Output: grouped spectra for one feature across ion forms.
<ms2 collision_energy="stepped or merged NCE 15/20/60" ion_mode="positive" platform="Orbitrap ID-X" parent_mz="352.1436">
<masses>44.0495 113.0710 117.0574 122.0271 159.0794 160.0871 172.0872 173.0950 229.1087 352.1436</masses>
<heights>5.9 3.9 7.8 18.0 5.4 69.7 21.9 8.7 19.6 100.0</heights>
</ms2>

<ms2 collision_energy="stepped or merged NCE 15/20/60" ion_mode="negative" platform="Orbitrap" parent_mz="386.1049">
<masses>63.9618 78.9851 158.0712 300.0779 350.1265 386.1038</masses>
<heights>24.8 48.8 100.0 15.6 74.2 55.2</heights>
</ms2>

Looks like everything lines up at 351.1363 from 352.1436 as [M+H]+; 351.1355 from 386.1049 as [M+Cl]- neutral.
Q: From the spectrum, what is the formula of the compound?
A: C15H21N5O3S
Q: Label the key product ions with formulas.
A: from the [M+H]+ precursor, 229.1087 C12H13N4O+, 172.0872 C10H10N3+, 160.0871 C9H10N3+, 122.0271 C3H8NO2S+, 44.0495 C2H6N+
Q: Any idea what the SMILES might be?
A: N(CCn1nc(-c2ccncc2)cc1C)C(=O)CN(C)S(C)(=O)=O
